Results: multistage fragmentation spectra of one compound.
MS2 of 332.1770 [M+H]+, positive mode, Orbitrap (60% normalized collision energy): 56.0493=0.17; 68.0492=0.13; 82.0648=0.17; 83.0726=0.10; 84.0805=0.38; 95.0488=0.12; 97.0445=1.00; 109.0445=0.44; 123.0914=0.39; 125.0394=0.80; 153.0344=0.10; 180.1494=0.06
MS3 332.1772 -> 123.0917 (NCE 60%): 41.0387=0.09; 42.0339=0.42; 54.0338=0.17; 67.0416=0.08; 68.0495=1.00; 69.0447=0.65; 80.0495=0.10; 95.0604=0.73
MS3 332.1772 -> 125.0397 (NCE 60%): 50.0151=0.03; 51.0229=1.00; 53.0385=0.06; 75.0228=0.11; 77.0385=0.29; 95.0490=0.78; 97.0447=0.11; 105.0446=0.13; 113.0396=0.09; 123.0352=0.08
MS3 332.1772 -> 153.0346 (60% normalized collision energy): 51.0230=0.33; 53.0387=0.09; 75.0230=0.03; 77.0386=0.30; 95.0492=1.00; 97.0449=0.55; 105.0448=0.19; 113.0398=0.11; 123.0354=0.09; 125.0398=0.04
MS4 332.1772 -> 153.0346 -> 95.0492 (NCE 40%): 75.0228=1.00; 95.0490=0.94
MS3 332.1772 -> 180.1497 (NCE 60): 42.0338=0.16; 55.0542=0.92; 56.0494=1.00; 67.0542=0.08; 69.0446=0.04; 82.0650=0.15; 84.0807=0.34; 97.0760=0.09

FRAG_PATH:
C18H23FN3O2+ -(C11H12FNO2)-> C7H11N2+
C18H23FN3O2+ -(C11H17N3O)-> C7H6FO+
C18H23FN3O2+ -(C10H17N3)-> C8H6FO2+
C18H23FN3O2+ -(C8H5FO2)-> C10H18N3+
- Formula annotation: C18H22FN3O2
- Canonical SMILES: CCn1cc(C2CCN(C(C(=O)O)c3ccccc3F)CC2)cn1
